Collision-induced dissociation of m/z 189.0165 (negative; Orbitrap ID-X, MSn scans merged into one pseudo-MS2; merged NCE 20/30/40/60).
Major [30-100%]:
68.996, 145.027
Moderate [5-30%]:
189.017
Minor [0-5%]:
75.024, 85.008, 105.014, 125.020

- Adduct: [M-H]-
- Mass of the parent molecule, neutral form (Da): 190.0242
- Candidate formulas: C6H2N6O2 (-0.8 ppm), C8H5F3O2 (-2.0 ppm), C11H4F2O (+4.0 ppm); 4 CHNOPSFCl formulas within 5 ppm
- Give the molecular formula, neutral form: C8H5F3O2
- Annotated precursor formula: C8H4F3O2-
- Give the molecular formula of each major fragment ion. 145.027 C7H4F3-; 68.996 CF3-
- Hydrogen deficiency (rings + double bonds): 5
- Inferred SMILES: O=C(O)c1ccc(C(F)(F)F)cc1
- Which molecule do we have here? 4-(Trifluoromethyl)benzoic acid
